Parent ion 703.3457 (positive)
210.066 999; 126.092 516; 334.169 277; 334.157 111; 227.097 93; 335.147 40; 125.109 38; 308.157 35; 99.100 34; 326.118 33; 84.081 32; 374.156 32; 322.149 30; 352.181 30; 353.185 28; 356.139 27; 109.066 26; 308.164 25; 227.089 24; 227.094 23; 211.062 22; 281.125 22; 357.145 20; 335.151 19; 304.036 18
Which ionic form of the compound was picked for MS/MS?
[2M+H]+
Empirical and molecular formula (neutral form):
C19H21N5O2
Which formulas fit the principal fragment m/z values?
334.169 C19H20N5O+; 210.066 C12H8N3O+; 126.092 C7H12NO+; 84.081 C5H10N+
Indicative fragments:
84.081 = tetrahydropyridinium (piperidine type)
Connectivity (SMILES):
C1(C)(C)NC(=O)CCC1NC(=O)c1cc(C)n(-c2cccc(C#N)c2)n1
MS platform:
Bruker timsTOF Pro 2
Collision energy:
60 eV
CCS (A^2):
261.1
